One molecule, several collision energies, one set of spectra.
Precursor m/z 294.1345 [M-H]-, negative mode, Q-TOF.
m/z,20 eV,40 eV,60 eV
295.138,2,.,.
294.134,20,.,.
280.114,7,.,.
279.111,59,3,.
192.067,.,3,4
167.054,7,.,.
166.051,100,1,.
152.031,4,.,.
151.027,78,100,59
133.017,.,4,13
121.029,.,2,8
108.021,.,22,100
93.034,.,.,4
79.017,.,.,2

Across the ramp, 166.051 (C8H8NO3-) is the base peak at the low end and 108.021 (C6H4O2-) at the high end.
Formula	C15H21NO5
Smiles	COc1ccc(O)c(C(=O)NCC(C)C(=O)OC(C)C)c1
Name	propan-2-yl 3-[(2-hydroxy-5-methoxyphenyl)formamido]-2-methylpropanoate
